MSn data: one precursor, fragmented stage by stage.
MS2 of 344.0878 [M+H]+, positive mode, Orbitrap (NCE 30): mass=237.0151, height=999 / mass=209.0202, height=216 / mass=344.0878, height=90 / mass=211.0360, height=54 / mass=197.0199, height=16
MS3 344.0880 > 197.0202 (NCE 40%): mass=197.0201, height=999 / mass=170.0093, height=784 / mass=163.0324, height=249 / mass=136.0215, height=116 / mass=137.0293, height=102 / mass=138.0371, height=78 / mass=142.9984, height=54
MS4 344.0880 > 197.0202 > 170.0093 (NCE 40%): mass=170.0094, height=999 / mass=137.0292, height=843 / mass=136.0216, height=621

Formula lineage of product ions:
C17H18N3OS2+ -(C9H9NO)-> C8H9N2S2+ -(CHN)-> C7H8NS2+
{"formula": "C17H17N3OS2", "smiles": "Cc1ccccc1NC(=O)CSc1ncnc2sc(C)c(C)c12"}
